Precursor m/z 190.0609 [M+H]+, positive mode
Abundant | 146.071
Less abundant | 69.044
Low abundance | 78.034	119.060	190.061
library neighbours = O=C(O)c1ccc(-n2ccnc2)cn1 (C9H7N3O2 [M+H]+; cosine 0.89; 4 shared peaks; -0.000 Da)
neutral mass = 189.0538
candidate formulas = C9H7N3O2 (-1.1 ppm), C6H11ClF3N (+2.2 ppm)
formula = C9H7N3O2
fragments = 146.071 C8H8N3+; 69.044 C3H5N2+
smiles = O=C(O)c1cc(-n2ccnc2)ccn1
instrument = Orbitrap ID-X
collision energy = 20% (normalized)
